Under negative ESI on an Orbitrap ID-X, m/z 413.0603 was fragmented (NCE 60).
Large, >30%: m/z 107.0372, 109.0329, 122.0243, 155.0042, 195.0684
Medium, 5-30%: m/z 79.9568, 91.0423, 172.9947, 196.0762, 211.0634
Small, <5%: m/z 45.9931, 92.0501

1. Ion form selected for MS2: [M-H]-
2. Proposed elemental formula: C20H15FN2O5S
3. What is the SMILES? c1cc(F)ccc1NS(=O)(=O)c1ccc(NC(=O)c2ccccc2C(=O)O)cc1
